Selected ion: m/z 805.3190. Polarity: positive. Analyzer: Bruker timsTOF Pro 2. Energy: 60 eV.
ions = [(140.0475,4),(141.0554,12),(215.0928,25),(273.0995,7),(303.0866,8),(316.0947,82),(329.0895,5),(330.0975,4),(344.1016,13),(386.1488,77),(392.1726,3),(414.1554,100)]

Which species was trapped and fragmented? [2M+Na]+
Which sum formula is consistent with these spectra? C21H21N5O3
rdbe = 14
Best-matching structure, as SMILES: CC(C)OC(=O)c1cccc(-c2nnn(CC(=O)N3CCc4ccccc43)n2)c1
Identify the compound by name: propan-2-yl 3-{2-[2-(2,3-dihydro-1H-indol-1-yl)-2-oxoethyl]-2H-1,2,3,4-tetrazol-5-yl}benzoate
